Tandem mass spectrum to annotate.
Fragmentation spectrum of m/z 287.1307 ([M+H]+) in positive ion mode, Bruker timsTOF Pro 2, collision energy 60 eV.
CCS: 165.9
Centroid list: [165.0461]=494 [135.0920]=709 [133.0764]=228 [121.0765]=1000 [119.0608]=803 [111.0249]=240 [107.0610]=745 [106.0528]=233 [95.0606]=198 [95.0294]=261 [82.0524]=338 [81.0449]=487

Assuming [M+H]+, subtracting the adduct gives 287.1307 - 1.0073 = 286.1234 Da for the neutral.
Taking C15H15FN4O from the 30 candidates at 10 ppm (+1.5 ppm error, RDBE 10).
Working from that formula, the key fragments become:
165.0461 C8H6FN2O+, loss of C7H10N2
135.0920 C8H11N2+, loss of C7H5FN2O
121.0765 C7H9N2+, loss of C8H7FN2O
119.0608 C7H7N2+, loss of C8H9FN2O
106.0528 C6H6N2+, loss of C9H10FN2O
82.0524 C4H6N2+, loss of C11H10FN2O
81.0449 C4H5N2+, loss of C11H11FN2O
These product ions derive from Fc1ccc2oc(NCC3CCc4nccn4C3)nc2c1, molecular formula C15H15FN4O.
